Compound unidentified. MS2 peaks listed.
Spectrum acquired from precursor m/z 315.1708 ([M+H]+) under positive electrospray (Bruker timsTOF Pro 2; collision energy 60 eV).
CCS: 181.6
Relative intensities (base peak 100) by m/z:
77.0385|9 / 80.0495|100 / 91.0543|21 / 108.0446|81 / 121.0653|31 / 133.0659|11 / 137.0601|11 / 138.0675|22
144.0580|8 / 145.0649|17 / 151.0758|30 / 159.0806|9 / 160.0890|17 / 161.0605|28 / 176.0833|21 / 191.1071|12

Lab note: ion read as [M+H]+, so M = 315.1708 - 1.0073 = 314.1635 Da.
My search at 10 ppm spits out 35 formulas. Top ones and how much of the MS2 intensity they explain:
C11H22N8OS -0.7 ppm, 100%
C18H22N2O3 +1.5 ppm, 100%
C13H23ClN6O +4.3 ppm, 94%
C12H23N6O2P +4.8 ppm, 100%
C11H19FN8O2 +6.4 ppm, 100%
Equal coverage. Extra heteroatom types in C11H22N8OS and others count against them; C18H22N2O3 stands (+1.5 ppm, RDBE 9).
Fragments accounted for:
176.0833 C11H12O2+, loss of C7H11N2O
161.0605 C10H9O2+, loss of C8H14N2O
151.0758 C9H11O2+, loss of C9H12N2O
145.0649 C10H9O+, loss of C8H14N2O2
138.0675 C8H10O2+, loss of C10H13N2O
121.0653 C8H9O+, loss of C10H14N2O2
108.0446 C6H6NO+, loss of C12H17NO2
91.0543 C7H7+, loss of C11H16N2O3; benzyl/tropylium
80.0495 C5H6N+, loss of C13H17NO3
Correct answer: COc1cc(OC)cc(C2CCN(Cc3ncccc3O)C2)c1 with formula C18H22N2O3
